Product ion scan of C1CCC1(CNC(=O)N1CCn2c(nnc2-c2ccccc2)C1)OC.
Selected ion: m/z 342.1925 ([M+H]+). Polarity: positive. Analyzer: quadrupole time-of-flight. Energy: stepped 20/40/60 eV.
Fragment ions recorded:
strong (>30%): 342.193 [C18H24N5O2+] 310.167 [C17H20N5O+]
medium (5-30%): 104.050 158.072 [C9H8N3+] 201.114 [C11H13N4+] 184.088 [C11H10N3+] 227.094 [C12H11N4O+] 199.099 [C11H11N4+]
